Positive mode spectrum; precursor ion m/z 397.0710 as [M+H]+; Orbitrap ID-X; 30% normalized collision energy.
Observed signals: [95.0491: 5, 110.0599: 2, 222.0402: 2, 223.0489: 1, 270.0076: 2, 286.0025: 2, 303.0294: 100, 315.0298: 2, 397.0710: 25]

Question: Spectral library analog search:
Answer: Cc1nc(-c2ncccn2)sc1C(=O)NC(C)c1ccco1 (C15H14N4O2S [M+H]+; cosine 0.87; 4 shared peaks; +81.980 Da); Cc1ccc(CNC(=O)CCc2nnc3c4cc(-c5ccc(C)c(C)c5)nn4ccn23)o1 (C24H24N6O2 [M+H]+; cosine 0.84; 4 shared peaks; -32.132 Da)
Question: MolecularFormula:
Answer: C17H20N2O3S3
Question: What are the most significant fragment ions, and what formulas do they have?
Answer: 303.0294 C11H15N2O2S3+; 95.0491 C6H7O+
Question: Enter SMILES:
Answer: Cc1ccc(CNS(=O)(=O)c2cc(-c3nc(C(C)(C)C)cs3)cs2)o1
